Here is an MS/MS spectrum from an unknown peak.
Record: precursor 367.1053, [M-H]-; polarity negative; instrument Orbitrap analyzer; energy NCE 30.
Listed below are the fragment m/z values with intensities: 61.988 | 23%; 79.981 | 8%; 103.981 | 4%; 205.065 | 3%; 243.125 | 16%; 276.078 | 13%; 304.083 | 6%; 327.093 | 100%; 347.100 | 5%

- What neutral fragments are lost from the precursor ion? FH (hydrogen fluoride) to 347.100
- Which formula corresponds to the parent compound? C13H19F3N4O3S
- Compound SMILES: Cc1nn(CC(F)(F)F)cc1C(=O)N1CCCC(CS(N)(=O)=O)C1
